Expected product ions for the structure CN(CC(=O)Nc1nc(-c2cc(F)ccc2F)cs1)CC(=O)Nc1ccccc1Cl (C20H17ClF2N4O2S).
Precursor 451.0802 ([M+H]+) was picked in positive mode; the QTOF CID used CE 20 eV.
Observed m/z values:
140.0265 : 0.02
199.0633 : 0.03 "C9H12ClN2O+"
211.0638 : 0.43 "C10H12ClN2O+"
213.0295 : 0.10 "C9H7F2N2S+"
225.0296 : 0.06 "C10H7F2N2S+"
253.0247 : 0.03
296.0669 : 1.00
324.0611 : 0.09 "C14H12F2N3O2S+"
451.0807 : 0.69 "C20H18ClF2N4O2S+"
CCS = 203.8
